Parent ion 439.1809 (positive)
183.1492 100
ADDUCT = [M+H]+
CANDIDATE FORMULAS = C20H27FN4O4S (-0.2 ppm), C21H28F5O2P (-2.5 ppm), C29H27O2P (-2.8 ppm); 102 CHNOPSFCl formulas within 5 ppm
FORMULA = C20H27FN4O4S
PRECURSOR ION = C20H28FN4O4S+
FRAGMENTS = 183.1492 C10H19N2O+
SMILES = CC1CCCN(CCCNC(=O)c2nc(CCS(=O)(=O)c3ccc(F)cc3)no2)C1
NAME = 3-[2-(4-FLUOROBENZENESULFONYL)ETHYL]-N-[3-(3-METHYLPIPERIDIN-1-YL)PROPYL]-1,2,4-OXADIAZOLE-5-CARBOXAMIDE
INSTRUMENT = Orbitrap ID-X
COLLISION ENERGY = NCE 45
